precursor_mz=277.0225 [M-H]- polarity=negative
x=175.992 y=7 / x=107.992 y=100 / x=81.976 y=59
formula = C11H10N4OS2
smiles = n1nc(NC(=O)c2sccc2C#N)sc1CCC
name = 3-cyano-N-(5-propyl-1,3,4-thiadiazol-2-yl)thiophene-2-carboxamide
instrument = Bruker timsTOF Pro 2
collision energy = 40 eV
ccs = 164.5
